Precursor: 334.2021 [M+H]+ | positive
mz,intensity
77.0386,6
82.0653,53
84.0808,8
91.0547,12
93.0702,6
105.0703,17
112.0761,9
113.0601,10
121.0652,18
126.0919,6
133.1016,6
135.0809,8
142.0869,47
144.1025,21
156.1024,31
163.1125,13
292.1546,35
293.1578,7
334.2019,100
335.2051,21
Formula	C19H27NO4
Fragments	292.1546 C16H22NO4+, 156.1024 C8H14NO2+, 144.1025 C7H14NO2+, 142.0869 C7H12NO2+, 82.0653 C5H8N+
Smiles	COC(=O)C1CCN(C(=O)COc2ccc(C(C)C)c(C)c2)CC1
Instrument	Bruker timsTOF Pro 2
Collision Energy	stepped 20/40/60 eV
Ccs	190.9
